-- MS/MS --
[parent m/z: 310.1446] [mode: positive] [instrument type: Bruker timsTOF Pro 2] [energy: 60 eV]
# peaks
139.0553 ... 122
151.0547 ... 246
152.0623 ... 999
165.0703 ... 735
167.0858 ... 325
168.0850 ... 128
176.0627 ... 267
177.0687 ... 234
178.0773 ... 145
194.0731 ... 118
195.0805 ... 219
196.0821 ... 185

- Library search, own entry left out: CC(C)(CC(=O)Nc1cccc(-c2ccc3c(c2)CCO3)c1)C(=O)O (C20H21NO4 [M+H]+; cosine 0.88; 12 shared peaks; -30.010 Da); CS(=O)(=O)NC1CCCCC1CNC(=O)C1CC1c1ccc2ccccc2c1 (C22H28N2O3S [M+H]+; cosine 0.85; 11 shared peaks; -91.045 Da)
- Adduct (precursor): [M+H]+
- What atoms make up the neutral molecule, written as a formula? C19H19NO3
- Top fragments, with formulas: 167.0858 C13H11+; 165.0703 C13H9+; 152.0623 C12H8+
- Degree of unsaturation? 11
- Functional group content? amide; benzene ring
- Write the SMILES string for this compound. O=C(Nc1cccc(-c2ccc3c(c2)CCO3)c1)C1CCOC1
